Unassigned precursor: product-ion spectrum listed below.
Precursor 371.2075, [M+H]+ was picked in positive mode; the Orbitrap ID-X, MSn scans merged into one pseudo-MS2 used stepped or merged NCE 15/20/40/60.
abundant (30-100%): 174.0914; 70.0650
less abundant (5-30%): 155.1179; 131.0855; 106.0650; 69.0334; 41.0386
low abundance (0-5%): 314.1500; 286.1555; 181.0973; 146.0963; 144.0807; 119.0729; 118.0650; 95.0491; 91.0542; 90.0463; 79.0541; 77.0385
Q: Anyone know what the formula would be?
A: C20H26N4O3
Q: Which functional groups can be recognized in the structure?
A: amide, lactam, urea, benzene ring, pyrrolidine
Q: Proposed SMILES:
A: O=C(NC1CC1)C1CCCN1C(=O)NCc1ccc(N2CCCC2=O)cc1
